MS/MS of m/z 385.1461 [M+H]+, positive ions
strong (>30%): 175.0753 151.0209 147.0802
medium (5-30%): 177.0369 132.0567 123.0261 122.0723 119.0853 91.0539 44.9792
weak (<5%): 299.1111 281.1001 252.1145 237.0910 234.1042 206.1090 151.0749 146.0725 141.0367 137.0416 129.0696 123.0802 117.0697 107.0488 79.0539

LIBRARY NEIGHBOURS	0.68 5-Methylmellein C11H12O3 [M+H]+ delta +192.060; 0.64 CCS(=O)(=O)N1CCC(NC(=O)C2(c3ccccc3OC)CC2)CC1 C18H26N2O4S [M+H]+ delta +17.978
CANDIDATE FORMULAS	C22H24O4S (-1.8 ppm), C15H21FN6O3S (+2.2 ppm), C14H26ClFN4O3S (-2.6 ppm), C15H24N6O2S2 (-3.6 ppm); 67 CHNOPSFCl formulas within 5 ppm
FORMULA	C22H24O4S
FRAGMENTS	177.0369 C10H9OS+; 175.0753 C11H11O2+; 151.0209 C8H7OS+; 147.0802 C10H11O+; 119.0853 C9H11+
DIAGNOSTIC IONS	91.0539 = benzyl/tropylium
CLASS	Phenylpropanoids and polyketides > Linear 1,3-diarylpropanoids > Chalcones and dihydrochalcones
NAME	Elafibranor
SMILES	CSc1ccc(C(=O)C=Cc2cc(C)c(OC(C)(C)C(=O)O)c(C)c2)cc1
INSTRUMENT	Orbitrap ID-X
COLLISION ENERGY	NCE 60
